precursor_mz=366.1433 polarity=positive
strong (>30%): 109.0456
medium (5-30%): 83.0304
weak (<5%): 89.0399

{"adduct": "[M+H]+", "neutral_mass": "365.1351", "formula": "C18H18F3N3O2", "smiles": "CN(CC(=O)NCC(=O)Nc1ccc(F)c(F)c1)Cc1ccc(F)cc1", "name": "N-{[(3,4-difluorophenyl)carbamoyl]methyl}-2-{[(4-fluorophenyl)methyl](methyl)amino}acetamide", "instrument": "Bruker timsTOF Pro 2", "collision_energy": "60 eV", "ccs": "190.7"}
